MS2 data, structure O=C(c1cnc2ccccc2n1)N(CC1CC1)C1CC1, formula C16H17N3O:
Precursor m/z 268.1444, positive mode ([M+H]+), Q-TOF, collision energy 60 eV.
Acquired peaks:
+++, 30-100%:
102.035 129.045 131.061
++, 5-30%:
169.076 77.039 104.050 75.023 157.075 168.069
+, 0-5%:
145.077 156.069 186.067 76.018 144.069 158.083 74.016 119.060 143.062
